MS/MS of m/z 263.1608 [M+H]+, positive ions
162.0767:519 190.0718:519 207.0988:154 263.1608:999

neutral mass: 262.1542
candidate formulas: C7H18F4N6 (+2.4 ppm), C12H18N6O (-2.6 ppm), C14H21F3O (-3.5 ppm); 6 CHNOPSFCl formulas within 5 ppm
formula: C12H18N6O
smiles: CC(Nc1ncnc2nc[nH]c12)C(=O)NC(C)(C)C
instrument: Orbitrap ID-X
collision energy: 20% (normalized)
